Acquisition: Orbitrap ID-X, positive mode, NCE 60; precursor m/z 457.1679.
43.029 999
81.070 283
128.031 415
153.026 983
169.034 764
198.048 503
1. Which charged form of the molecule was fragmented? [M+H]+
2. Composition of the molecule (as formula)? C23H22F2N4O4
3. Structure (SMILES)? O=C(O)CC1CCC(c2ccc(NC(=O)c3nnc(Nc4ccc(F)c(F)c4)o3)cc2)CC1
